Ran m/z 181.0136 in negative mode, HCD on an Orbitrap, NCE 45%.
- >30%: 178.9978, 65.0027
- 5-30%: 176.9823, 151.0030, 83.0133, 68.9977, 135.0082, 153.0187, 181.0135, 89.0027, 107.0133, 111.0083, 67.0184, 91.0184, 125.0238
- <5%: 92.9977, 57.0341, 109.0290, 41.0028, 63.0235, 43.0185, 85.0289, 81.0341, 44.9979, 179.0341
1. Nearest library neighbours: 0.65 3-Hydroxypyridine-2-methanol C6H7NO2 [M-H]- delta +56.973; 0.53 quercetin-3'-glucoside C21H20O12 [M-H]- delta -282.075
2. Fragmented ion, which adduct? [M-H]-
3. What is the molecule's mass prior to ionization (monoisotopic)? 182.0215
4. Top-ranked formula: C8H6O5
5. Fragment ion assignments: 153.0187 C7H5O4-; 151.0030 C7H3O4-; 135.0082 C7H3O3-
6. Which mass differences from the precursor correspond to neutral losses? CO (carbon monoxide) to 153.0187; CH2O (formaldehyde) to 151.0030
7. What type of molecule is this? Phenols
8. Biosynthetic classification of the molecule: Polyketides; Phloroglucinols
9. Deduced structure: O=Cc1c(O)cc(O)c(C=O)c1O
10. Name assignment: 2,4,6-Trihydroxyisophthalaldehyde
